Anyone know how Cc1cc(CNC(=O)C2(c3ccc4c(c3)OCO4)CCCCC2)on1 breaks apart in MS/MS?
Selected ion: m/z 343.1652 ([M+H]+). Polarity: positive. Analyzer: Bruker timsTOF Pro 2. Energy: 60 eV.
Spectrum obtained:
Abundant (> 30 %): m/z 96.0452 [C5H6NO+] 135.0445 [C8H7O2+]
Less abundant (5–30 %): m/z 77.0390 [C6H5+] 79.0549 [C6H7+] 81.0707 [C6H9+] 105.0339 [C7H5O+]
Low abundance (≤ 5 %): m/z 103.0547 [C8H7+] 117.0704 [C9H9+] 131.0495 [C9H7O+] 139.0504 [C6H7N2O2+]
